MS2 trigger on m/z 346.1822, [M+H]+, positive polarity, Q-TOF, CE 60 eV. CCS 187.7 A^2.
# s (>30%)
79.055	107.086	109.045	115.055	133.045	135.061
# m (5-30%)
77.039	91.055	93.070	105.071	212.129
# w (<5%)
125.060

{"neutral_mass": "345.1740", "candidate_formulas": "C14H30Cl2FN3O (-0.2 ppm), C11H26F2N5O3P (+2.3 ppm), C20H24FNO3 (+2.6 ppm), C13H27N7S2 (-5.8 ppm), C15H22F3N5O (-7.9 ppm); 41 CHNOPSFCl formulas within 10 ppm", "formula": "C20H24FNO3", "fragments": "212.129 C11H18NO3+, 135.061 C9H8F+, 133.045 C9H6F+, 115.055 C9H7+, 109.045 C7H6F+, 107.086 C8H11+, 91.055 C7H7+, 79.055 C6H7+", "groups": "ester; amide; methoxy; benzene ring; aryl fluoride", "smiles": "COC(=O)C12CCC(C(=O)NC3CCc4ccc(F)cc43)(CC1)CC2"}
